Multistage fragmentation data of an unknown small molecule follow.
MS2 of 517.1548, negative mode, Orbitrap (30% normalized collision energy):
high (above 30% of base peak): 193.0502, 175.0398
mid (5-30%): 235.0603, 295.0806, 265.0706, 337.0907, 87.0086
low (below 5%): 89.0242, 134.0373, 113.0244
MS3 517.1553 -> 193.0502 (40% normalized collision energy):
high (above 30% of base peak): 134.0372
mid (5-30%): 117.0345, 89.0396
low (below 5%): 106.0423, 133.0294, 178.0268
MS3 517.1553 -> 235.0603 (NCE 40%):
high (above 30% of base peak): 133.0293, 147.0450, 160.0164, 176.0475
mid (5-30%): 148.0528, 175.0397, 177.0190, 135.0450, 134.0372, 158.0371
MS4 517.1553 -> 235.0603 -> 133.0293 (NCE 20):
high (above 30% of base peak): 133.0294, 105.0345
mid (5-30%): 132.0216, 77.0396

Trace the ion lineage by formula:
C22H29O14- -(C12H20O10)-> C10H9O4-
C22H29O14- -(C10H18O9)-> C12H11O5- -(C4H6O3)-> C8H5O2-
- What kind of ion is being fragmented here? [M-H]-
- From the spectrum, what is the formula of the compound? C22H30O14
- Ontology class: Hydroxycinnamic acids and derivatives
- Name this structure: Arillatose B
- Give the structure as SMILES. COc1cc(C=CC(=O)OCC2OC(OC3(CO)OC(CO)C(O)C3O)C(O)C(O)C2O)ccc1O
